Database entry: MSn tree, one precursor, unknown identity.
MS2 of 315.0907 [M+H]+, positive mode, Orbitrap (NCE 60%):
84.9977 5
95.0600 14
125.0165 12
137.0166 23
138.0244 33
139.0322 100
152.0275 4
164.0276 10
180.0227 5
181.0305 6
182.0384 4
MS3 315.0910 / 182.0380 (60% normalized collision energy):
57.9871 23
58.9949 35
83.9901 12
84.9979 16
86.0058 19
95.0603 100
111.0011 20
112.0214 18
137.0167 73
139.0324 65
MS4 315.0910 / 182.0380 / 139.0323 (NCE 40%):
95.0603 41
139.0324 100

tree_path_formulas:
C15H15N4O2S+, minus C8H7NO gives C7H8N3OS+, minus CHNO gives C6H7N2S+
formula	C15H14N4O2S
smiles	COc1cccc(C=NNC(=O)c2c(C)nc3sccn23)c1
